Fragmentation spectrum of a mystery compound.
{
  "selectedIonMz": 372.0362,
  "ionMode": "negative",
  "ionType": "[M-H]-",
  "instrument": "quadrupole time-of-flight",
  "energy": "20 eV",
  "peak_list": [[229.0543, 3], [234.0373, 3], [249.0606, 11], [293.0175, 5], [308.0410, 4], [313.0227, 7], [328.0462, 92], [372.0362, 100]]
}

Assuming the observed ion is [M-H]-, M is 372.0362 + 1.0073 = 373.0435 Da.
Of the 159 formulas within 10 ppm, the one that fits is C15H13F2NO6S (+0.8 ppm, RDBE 9).
Candidate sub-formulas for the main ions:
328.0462 C14H12F2NO4S-, loss of carbon dioxide (CO2)
313.0227 C13H9F2NO4S-, loss of C2H3O2
Substructures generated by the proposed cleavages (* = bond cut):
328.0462 *c1cc(F)ccc1NS(=O)(=O)c1cc(OC)c(OC)cc1F
Everything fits 5-fluoro-2-(2-fluoro-4,5-dimethoxybenzenesulfonamido)benzoic acid, C15H13F2NO6S, SMILES COc1cc(F)c(S(=O)(=O)Nc2ccc(F)cc2C(=O)O)cc1OC.
